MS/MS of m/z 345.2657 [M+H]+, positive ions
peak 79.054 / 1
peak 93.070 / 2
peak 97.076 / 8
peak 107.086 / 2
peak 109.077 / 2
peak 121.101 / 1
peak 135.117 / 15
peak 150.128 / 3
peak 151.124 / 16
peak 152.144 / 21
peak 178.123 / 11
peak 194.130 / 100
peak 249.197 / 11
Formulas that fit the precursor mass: C17H33FN4O2 (-1.0 ppm), C20H32N4O (+2.4 ppm), C10H30F2N10O (+3.5 ppm), C20H40S2 (+3.7 ppm); 10 CHNOPSFCl formulas within 10 ppm
Give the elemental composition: C20H32N4O
Formula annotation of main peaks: 194.130 C10H16N3O+, 152.144 C10H18N+, 151.124 C9H15N2+
Elucidated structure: C12CC3CC(C1)CN(C(=O)NCC(C)Cn1nc(C)cc1C)C(C3)C2
Which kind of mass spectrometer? Bruker timsTOF Pro 2
Which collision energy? 40 eV
Collision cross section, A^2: 189.5
